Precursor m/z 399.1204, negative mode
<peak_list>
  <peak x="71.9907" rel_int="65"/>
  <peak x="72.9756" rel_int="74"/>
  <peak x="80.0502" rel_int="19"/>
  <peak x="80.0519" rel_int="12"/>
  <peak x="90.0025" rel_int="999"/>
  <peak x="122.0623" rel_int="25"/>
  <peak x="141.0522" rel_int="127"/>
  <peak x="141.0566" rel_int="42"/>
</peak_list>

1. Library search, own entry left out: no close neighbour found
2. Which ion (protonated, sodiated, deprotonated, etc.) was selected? [M+HCOO]-
3. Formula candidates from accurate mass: C13H23ClF4O4 (+0.3 ppm), C17H20F2N2O2S (+2.4 ppm), C11H22N4O7S (+3.6 ppm), C12H21ClF2N6S (+4.8 ppm), C15H20FN4O3P (-9.9 ppm); 94 CHNOPSFCl formulas within 10 ppm
4. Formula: C17H20F2N2O2S
5. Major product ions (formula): 141.0522 C8H7F2-, 90.0025 C2H4NOS-, 72.9756 C2HOS-, 71.9907 C2H2NS-
6. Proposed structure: C(NC(=O)CSCc1c(C)noc1C)C(C)c1ccc(F)c(F)c1
7. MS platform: Bruker timsTOF Pro 2
8. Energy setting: 60 eV
9. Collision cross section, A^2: 189.8
